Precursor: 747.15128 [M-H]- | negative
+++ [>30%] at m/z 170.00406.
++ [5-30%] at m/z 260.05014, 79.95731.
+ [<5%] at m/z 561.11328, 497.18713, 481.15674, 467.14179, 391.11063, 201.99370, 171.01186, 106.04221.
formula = C37H36N2O9S3
fragments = 171.01186 C7H7O3S-; 170.00406 C7H6O3S-; 79.95731 O3S-
class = Benzene and substituted derivatives / Phenylmethylamines
groups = aniline nitrogen; sulfonic acid; benzene ring
smiles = CCN(Cc1cccc(S(=O)(=O)[O-])c1)c1ccc(C(=C2C=CC(=[N+](CC)Cc3cccc(S(=O)(=O)O)c3)C=C2)c2ccccc2S(=O)(=O)O)cc1
name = Brillant blue
instrument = Orbitrap ID-X
collision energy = NCE 60
